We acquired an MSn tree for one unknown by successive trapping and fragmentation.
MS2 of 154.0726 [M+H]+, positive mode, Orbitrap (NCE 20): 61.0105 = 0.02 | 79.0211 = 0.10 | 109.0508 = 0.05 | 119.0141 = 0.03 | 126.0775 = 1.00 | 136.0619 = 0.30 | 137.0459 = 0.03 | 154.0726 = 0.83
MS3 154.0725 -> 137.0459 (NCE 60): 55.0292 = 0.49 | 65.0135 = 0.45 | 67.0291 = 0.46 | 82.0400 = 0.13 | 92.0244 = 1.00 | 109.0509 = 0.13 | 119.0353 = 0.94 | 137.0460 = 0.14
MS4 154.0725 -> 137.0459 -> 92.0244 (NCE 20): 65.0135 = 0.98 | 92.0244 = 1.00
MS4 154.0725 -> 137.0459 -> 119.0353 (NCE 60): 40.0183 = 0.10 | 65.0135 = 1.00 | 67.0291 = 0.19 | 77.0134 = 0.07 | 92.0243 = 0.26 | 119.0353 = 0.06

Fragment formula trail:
C5H8N5O+ -(H3N)-> C5H5N4O+ -(CH3NO)-> C4H2N3+
C5H8N5O+ -(H3N)-> C5H5N4O+ -(H2O)-> C5H3N4+
Which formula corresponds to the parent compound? C5H7N5O
Molecule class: Pyrimidines and pyrimidine derivatives
Top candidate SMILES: Nc1ncnc(N)c1NC=O
What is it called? FAPy-adenine
